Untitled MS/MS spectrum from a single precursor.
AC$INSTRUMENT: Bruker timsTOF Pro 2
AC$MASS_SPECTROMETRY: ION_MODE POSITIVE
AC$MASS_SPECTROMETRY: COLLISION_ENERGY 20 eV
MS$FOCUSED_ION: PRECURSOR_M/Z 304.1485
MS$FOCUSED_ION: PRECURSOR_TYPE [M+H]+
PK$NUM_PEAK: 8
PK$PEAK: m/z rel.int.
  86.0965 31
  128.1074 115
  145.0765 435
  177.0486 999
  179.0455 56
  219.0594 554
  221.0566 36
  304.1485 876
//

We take [M+H]+, so the intact neutral weighs 304.1485 - 1.0073 = 303.1412 Da.
Candidates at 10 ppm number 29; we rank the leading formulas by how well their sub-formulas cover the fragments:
C16H21N3OS +2.3 ppm, 96%
C11H24F2NO4P +0.4 ppm, 76%
C10H20F3N3O4 +2.1 ppm, 76%
C15H23ClFNO2 +3.6 ppm, 76%
C14H23FNO3P +4.2 ppm, 76%
Record: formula C16H21N3OS; mass accuracy +2.3 ppm; RDBE 8; chosen by fragment support.
Main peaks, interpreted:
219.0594 C11H11N2OS+, loss of C5H11N
177.0486 C9H9N2S+, loss of C7H13NO
145.0765 C9H9N2+, loss of C7H13NOS
128.1074 C7H14NO+, loss of C9H8N2S
86.0965 C5H12N+, loss of C11H10N2OS
Result: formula C16H21N3OS, SMILES CC(SCC(=O)NC1CCCC1)c1nc2ccccc2[nH]1
